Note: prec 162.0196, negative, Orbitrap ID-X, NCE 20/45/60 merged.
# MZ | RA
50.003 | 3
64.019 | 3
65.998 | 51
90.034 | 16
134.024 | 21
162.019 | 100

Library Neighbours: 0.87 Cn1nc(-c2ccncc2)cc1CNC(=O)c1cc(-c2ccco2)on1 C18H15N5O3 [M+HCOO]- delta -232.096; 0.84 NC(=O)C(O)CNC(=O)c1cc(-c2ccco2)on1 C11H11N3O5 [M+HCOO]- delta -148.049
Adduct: [M-H]-
Neutral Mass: 163.0269
Formula: C8H5NO3
Class: Organoheterocyclic compounds / Indoles and derivatives
Smiles: O=C1Nc2cc(O)ccc2C1=O
